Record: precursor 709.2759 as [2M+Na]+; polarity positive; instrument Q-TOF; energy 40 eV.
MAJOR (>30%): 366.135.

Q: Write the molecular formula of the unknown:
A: C17H18FN5O2
